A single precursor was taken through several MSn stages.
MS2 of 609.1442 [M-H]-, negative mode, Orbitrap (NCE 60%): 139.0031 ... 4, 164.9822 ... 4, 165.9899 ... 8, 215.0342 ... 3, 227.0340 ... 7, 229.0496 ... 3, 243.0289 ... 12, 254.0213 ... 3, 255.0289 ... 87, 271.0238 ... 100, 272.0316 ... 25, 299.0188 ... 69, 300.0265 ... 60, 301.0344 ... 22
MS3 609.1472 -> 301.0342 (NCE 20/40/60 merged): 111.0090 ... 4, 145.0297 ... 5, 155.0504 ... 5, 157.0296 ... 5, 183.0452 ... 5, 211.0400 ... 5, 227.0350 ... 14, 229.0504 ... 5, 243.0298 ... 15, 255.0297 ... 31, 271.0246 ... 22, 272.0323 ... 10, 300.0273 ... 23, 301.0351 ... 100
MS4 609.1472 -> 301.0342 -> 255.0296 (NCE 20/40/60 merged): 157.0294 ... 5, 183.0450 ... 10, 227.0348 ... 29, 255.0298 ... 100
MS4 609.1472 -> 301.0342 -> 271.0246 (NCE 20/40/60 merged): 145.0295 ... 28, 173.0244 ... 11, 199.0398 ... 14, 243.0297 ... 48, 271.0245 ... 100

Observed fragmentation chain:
C27H29O16- -(C12H20O9)-> C15H9O7- -(CH2O2)-> C14H7O5-
C27H29O16- -(C12H20O9)-> C15H9O7- -(CH2O)-> C14H7O6-
1. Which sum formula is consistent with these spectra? C27H30O16
2. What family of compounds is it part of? Phenylpropanoids and polyketides > Flavonoids
3. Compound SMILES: CC1OC(Oc2cc(O)c3c(=O)c(OC4OC(CO)C(O)C(O)C4O)c(-c4ccc(O)cc4)oc3c2O)C(O)C(O)C1O
4. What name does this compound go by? Sinocrassoside C1
5. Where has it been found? Sinocrassula indica, Sedum sarmentosum
